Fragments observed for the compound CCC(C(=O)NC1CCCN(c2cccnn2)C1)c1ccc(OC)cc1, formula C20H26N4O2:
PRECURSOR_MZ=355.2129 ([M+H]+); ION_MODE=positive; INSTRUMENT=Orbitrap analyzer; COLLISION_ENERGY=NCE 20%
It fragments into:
strong (>30%): 179.129 355.213
medium (5-30%): 149.096 162.102
